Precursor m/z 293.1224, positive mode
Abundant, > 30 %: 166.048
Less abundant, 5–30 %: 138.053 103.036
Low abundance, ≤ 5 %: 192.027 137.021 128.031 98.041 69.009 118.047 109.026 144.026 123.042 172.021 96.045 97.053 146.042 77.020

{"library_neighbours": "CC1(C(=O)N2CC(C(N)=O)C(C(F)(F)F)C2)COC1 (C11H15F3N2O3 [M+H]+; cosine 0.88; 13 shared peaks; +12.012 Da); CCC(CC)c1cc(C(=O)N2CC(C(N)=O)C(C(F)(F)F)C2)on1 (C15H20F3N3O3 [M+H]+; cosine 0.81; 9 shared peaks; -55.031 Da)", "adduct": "[M+H]+", "formula": "C11H15F3N4O2", "smiles": "CC(C)c1noc(N2CC(C(N)=O)C(C(F)(F)F)C2)n1", "name": "rac-(3R,4R)-1-[3-(propan-2-yl)-1,2,4-oxadiazol-5-yl]-4-(trifluoromethyl)pyrrolidine-3-carboxamide", "instrument": "Bruker timsTOF Pro 2", "collision_energy": "40 eV", "ccs": "160.6"}
